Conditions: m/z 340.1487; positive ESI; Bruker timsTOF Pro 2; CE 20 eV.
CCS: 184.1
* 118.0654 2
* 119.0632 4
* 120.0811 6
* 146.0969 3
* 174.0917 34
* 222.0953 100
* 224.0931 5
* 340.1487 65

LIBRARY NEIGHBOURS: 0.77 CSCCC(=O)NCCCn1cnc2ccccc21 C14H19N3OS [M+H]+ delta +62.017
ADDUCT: [M+H]+
FORMULA: C19H21N3OS
SMILES: CSC(C)C(=O)NCc1ccc(Cn2cnc3ccccc32)cc1
